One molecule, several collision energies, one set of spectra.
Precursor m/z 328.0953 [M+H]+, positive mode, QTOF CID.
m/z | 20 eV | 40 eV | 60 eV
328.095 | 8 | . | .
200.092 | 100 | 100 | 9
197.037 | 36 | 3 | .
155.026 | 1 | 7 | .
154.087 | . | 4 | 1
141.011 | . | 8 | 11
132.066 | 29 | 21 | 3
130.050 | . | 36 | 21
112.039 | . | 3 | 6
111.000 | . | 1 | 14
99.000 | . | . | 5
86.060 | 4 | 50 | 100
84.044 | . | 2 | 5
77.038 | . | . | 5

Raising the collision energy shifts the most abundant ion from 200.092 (C9H14NO4+) to 86.060 (C4H8NO+).
What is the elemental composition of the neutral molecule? C15H18ClNO5. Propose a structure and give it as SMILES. O=C(O)C1COCCN1C(=O)CCCOc1ccccc1Cl.
